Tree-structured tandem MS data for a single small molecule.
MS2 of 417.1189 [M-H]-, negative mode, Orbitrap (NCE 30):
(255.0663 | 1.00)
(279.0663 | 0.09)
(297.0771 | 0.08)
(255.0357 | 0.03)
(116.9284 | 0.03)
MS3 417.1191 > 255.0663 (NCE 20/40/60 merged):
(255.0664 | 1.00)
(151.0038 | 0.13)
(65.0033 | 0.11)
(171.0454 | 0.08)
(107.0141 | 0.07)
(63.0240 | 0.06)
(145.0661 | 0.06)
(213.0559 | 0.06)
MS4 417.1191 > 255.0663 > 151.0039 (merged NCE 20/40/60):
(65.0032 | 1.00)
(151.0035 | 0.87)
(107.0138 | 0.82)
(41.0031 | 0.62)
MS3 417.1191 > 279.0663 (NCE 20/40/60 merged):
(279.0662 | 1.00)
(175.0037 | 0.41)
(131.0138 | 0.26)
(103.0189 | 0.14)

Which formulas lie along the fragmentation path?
C21H21O9- -(C6H10O5)-> C15H11O4- -(C8H8)-> C7H3O4-
C21H21O9- -(C4H10O5)-> C17H11O4-
Candidate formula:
C21H22O9
What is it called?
Pinocembrin-7-O-D-glucoside
Can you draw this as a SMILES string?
OC1C(Oc2cc(O)c3c(c2)OC(c2ccccc2)CC3=O)OC(CO)C(O)C1O
Which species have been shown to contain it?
Viscum articulatum, Viscum coloratum
